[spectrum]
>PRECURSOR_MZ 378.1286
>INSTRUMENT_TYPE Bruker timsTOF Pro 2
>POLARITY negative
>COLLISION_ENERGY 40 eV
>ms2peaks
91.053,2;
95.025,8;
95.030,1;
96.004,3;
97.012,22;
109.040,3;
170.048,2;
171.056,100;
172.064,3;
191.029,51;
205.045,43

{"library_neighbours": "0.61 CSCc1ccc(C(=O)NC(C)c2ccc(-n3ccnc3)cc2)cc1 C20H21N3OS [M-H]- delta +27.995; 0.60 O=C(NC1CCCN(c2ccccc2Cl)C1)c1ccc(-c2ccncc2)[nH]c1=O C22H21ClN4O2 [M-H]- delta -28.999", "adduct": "[M-H]-", "formula": "C21H21N3O2S", "groups": "amide, benzene ring, thiophene, pyrimidine", "smiles": "c12c(sc3ncnc(OCC(=O)NC4CCCc5ccccc54)c13)CCC2"}
